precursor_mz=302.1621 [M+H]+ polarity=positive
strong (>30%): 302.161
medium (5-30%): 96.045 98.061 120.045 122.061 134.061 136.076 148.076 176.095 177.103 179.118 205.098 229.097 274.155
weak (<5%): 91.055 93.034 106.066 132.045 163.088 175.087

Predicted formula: C15H19N5O2. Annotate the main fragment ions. 205.098 C11H13N2O2+, 179.118 C10H15N2O+, 148.076 C9H10NO+, 136.076 C8H10NO+, 120.045 C7H6NO+. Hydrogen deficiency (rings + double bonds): 9. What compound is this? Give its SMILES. CCn1nncc1C(=O)N1CCN(c2ccccc2O)CC1. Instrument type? Bruker timsTOF Pro 2. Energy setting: stepped 20/40/60 eV. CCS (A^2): 176.6.
